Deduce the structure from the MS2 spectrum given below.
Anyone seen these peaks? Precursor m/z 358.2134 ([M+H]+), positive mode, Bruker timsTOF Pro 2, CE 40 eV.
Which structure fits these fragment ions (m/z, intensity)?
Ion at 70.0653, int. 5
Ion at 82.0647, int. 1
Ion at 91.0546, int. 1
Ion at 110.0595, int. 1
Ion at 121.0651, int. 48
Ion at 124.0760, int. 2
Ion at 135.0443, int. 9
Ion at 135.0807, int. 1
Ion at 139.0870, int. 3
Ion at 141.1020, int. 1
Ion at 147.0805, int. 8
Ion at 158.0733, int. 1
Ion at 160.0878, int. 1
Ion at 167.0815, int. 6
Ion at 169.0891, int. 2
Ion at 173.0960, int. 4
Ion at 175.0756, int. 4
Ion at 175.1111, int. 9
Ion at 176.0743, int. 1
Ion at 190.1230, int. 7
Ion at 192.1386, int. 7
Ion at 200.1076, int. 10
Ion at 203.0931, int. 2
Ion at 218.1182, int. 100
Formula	C20H27N3O3
Smiles	COc1ccc(CC2CCCN2C(=O)NC2CCN(C3CC3)C2=O)cc1
